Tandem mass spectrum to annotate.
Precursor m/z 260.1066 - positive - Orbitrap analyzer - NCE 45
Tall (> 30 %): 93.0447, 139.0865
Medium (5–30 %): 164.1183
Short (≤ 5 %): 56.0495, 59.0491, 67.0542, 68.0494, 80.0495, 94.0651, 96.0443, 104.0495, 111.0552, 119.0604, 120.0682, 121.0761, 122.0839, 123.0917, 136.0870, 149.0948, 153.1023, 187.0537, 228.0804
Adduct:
[M+H]+
From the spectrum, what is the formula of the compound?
C10H17N3O3S
Identified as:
N-ethyl-4-[(2-methoxyethyl)amino]pyridine-2-sulfonamide
Annotated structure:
CCNS(=O)(=O)c1cc(NCCOC)ccn1
